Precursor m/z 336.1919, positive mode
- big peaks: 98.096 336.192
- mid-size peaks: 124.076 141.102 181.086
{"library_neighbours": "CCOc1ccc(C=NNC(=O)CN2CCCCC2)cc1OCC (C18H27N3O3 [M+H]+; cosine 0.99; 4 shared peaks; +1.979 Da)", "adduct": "[M+H]+", "candidate_formulas": "C17H25N3O4 (+0.3 ppm), C15H27F2N3OS (+1.0 ppm), C10H22FN9O3 (+5.0 ppm); 14 CHNOPSFCl formulas within 5 ppm", "formula": "C17H25N3O4", "name": "2-(1-piperidinyl)-N'-(3,4,5-trimethoxybenzylidene)acetohydrazide", "smiles": "O(C)c1cc(C=NNC(=O)CN2CCCCC2)cc(OC)c1OC", "instrument": "Orbitrap ID-X", "collision_energy": "NCE 20%"}
